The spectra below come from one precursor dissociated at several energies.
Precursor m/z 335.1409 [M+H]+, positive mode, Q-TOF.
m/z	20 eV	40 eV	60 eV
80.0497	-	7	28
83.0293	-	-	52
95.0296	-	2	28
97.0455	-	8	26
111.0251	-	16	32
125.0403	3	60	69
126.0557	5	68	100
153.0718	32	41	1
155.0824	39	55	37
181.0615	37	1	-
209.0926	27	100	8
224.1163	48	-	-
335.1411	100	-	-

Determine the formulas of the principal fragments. 209.0926 C10H13N2O3+, 153.0718 C9H10FO+, 125.0403 C7H6FO+, 111.0251 C6H4FO+, 97.0455 C6H6F+, 95.0296 C6H4F+, 83.0293 C5H4F+, 80.0497 C5H6N+. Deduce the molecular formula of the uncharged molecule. C17H19FN2O4. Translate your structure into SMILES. CCC(Oc1ccccc1F)C(=O)N1CC(c2cc(CO)on2)C1.
